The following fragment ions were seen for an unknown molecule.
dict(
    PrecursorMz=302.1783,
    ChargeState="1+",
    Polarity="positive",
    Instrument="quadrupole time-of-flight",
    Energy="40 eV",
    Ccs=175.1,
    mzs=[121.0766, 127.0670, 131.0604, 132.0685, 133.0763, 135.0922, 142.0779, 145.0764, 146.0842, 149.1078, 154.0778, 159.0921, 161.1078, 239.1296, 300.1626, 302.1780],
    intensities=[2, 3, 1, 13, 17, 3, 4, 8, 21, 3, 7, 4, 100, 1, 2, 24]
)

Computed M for [M+H]+: 302.1783 - 1.0073 = 301.1710
Filtering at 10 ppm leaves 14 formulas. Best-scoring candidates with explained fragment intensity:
C13H21F2N5O -1.3 ppm, 93%
C16H20FN5 +2.5 ppm, 100%
C13H24FN5S -8.7 ppm, 92%
C16H20FN5 accounts for the largest share of fragment intensity and is selected (+2.5 ppm, RDBE 9).
What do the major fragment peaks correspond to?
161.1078 C10H13N2+, loss of C6H8FN3
159.0921 C10H11N2+, loss of C6H10FN3
154.0778 C7H9FN3+, loss of C9H12N2
145.0764 C9H9N2+, loss of C7H12FN3
133.0763 C8H9N2+, loss of C8H12FN3
Here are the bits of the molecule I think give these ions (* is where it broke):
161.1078 *CCC(CC*)c1nccc(C)n1
159.0921 *CCC(CC*)c1nccc(C)n1
Taken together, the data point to 4-ethyl-5-fluoro-6-[4-(4-methylpyrimidin-2-yl)piperidin-1-yl]pyrimidine (C16H20FN5; c1(C)ccnc(C2CCN(c3ncnc(CC)c3F)CC2)n1).
